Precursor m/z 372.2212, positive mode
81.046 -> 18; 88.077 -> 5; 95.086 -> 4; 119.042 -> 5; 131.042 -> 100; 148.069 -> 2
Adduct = [M+H]+
Formula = C17H27F2N5O2
Fragments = 131.042 C5H5F2N2+; 119.042 C4H5F2N2+; 95.086 C7H11+; 88.077 C4H10NO+
Smiles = O=C(NCc1nccn1C(F)F)NCC1(N2CCOCC2)CCCCC1
Instrument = Bruker timsTOF Pro 2
Collision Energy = 60 eV
Ccs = 182.3
